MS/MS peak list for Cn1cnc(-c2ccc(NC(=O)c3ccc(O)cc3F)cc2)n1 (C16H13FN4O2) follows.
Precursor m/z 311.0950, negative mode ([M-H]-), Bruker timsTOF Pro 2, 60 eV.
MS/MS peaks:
big peaks (> 30 %): 91.0190, 111.0254, 158.0597
mid-size peaks (5–30 %): 110.0171, 129.0463, 130.0534, 131.0488
small peaks (≤ 5 %): 110.0200, 117.0453, 118.0666, 206.0472, 207.0553
